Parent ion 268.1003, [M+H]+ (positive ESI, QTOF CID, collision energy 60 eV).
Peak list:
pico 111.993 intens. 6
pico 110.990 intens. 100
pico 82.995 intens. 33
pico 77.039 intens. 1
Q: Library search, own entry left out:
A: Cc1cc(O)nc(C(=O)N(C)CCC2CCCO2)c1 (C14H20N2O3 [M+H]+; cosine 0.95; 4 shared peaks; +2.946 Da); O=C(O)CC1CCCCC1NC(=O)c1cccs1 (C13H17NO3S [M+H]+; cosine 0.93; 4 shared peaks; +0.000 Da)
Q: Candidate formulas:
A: C13H17NO3S (+0.4 ppm), C8H18ClN5OS (+3.6 ppm), C13H14FNO4 (+8.8 ppm), C11H14FN5S (-8.9 ppm), C12H20Cl2FN (-10.0 ppm); 19 CHNOPSFCl formulas within 10 ppm
Q: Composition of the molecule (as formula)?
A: C13H17NO3S
Q: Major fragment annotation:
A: 110.990 C5H3OS+, 82.995 C4H3S+
Q: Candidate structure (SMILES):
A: O=C(O)CCC1CCCN(C(=O)c2ccsc2)C1
